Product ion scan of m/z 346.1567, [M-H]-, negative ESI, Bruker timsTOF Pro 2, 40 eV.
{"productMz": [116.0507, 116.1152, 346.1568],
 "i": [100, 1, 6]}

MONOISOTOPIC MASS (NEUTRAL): 347.1634
Neutral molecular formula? C21H21N3O2
What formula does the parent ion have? C21H20N3O2-
Annotate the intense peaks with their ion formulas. 116.0507 C8H6N-
Annotated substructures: amide, benzene ring, indole, pyrrolidine
Canonical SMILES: O=C(NCc1ccc(C(=O)N2CCCC2)cc1)c1c[nH]c2ccccc12
Give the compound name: N-{[4-(pyrrolidine-1-carbonyl)phenyl]methyl}-1H-indole-3-carboxamide
